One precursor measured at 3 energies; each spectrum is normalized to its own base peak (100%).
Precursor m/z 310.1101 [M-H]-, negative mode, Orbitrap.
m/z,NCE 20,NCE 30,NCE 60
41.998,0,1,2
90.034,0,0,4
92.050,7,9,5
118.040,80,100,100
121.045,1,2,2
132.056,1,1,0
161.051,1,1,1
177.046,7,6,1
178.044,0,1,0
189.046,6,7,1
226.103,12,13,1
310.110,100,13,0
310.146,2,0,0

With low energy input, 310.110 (C16H13FN5O-) is the prominent product ion; with high energy input, 118.040 (C6H4N3-) is.
Question: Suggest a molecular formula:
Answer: C16H14FN5O
Question: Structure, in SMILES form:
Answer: CC(=NNC(=O)Cn1nc2ccccc2n1)c1ccc(F)cc1
